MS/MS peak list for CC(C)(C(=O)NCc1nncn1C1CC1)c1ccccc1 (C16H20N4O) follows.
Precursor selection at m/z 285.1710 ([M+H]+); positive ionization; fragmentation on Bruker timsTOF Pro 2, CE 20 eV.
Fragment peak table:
tall [>30%]: 119.0861 [C9H11+], 139.0984 [C6H11N4+], 285.1718 [C16H21N4O+]
medium [5-30%]: 122.0718 [C6H8N3+]
short [<5%]: 91.0548, 110.0719 [C5H8N3+]
CCS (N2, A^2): 169.4
